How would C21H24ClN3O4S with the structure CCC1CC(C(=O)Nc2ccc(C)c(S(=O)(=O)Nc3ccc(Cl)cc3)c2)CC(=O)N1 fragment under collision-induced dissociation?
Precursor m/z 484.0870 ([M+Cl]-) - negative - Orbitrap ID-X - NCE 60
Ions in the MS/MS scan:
41.998	5
95.030	4
105.058	3
106.066	4
124.076	4
125.003	6
126.011	26
132.045	12
134.022	2
136.040	25
137.048	3
152.071	32
169.020	7
231.069	7
247.109	4
258.137	100
273.124	33
290.127	5
295.031	5
305.097	4
